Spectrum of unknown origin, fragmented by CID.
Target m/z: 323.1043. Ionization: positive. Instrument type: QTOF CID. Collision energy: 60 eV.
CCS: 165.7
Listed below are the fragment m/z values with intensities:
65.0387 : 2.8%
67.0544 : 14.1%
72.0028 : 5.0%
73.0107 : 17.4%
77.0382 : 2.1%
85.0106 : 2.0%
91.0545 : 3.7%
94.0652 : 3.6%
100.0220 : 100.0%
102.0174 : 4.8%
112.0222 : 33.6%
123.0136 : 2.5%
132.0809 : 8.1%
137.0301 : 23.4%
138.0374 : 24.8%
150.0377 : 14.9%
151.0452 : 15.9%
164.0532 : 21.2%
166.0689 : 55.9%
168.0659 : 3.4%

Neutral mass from [M+H]+: 323.1043 - 1.0073 = 322.0970 Da.
Accurate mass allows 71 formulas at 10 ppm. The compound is C13H17F3N2O2S (+2.3 ppm, 5 rings plus double bonds).
So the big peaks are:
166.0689 C9H12NS+, loss of C4H6F3NO2
164.0532 C9H10NS+, loss of C4H8F3NO2
151.0452 C8H9NS+, loss of C5H9F3NO2
138.0374 C7H8NS+, loss of C6H10F3NO2
100.0220 C4H6NS+, loss of C9H12F3NO2
Product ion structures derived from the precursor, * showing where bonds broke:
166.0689 *C1(c2nc(C)cs2)CCCC1
164.0532 *C1(c2nc(C)cs2)CCCC1
151.0452 *c1csc(C2(*)CCCC2)n1
100.0220 *c1nc(C)cs1
The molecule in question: N-[1-(4-methyl-1,3-thiazol-2-yl)cyclopentyl]-2-(2,2,2-trifluoroethoxy)acetamide (C13H17F3N2O2S), SMILES Cc1csc(C2(NC(=O)COCC(F)(F)F)CCCC2)n1.
